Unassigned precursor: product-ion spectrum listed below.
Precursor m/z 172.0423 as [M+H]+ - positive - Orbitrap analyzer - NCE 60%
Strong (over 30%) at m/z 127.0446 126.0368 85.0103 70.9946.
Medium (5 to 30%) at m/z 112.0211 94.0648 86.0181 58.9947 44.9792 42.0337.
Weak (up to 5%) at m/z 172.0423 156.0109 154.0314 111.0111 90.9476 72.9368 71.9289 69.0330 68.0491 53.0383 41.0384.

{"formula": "C7H9NO2S", "smiles": "Cc1nc(C)c(CC(=O)O)s1"}
